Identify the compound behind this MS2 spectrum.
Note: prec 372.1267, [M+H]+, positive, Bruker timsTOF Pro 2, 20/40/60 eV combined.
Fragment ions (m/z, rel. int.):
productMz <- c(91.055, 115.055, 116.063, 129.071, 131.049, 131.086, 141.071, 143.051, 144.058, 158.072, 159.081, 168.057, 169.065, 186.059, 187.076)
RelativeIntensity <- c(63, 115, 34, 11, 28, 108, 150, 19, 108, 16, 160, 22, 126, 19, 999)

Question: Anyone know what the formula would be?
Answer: C20H21NO4S
Question: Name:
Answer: (3'R,4S)-N-(2-methanesulfonyl-5-methylphenyl)-2,3-dihydrospiro[1-benzopyran-4,1'-cyclopropane]-3'-carboxamide
Question: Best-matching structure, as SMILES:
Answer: Cc1ccc(S(C)(=O)=O)c(NC(=O)C2CC23CCOc2ccccc23)c1
